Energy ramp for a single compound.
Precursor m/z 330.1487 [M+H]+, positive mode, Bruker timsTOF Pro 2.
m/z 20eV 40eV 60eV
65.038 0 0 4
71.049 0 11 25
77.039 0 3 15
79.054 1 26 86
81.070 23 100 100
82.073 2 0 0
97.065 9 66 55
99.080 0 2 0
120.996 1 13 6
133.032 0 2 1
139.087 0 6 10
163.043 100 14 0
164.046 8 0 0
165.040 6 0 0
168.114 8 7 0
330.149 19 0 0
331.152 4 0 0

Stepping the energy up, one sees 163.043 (C6H11O3S+) lose its lead to 81.070 (C6H9+).
Main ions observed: 163.043 C6H11O3S+, 139.087 C7H11N2O+, 120.996 C3H5O3S+, 97.065 C6H9O+, 81.070 C6H9+, 79.054 C6H7+, 71.049 C4H7O+. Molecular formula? C14H23N3O4S. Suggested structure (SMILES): Cc1noc(C2CCCN(S(=O)(=O)CCC3CCCO3)C2)n1.
